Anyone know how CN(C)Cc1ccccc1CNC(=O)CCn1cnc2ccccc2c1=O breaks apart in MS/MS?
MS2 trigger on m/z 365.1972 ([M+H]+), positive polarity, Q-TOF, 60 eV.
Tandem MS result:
77.038:85[C6H5+] 91.054:137[C7H7+] 93.070:178[C7H9+] 103.055:21[C8H7+] 105.070:169[C8H9+] 117.058:27[C8H7N+] 118.065:253[C8H8N+] 120.081:999[C8H10N+] 147.056:354[C8H7N2O+] 174.092:54[C11H12NO+]
CCS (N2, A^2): 179.5
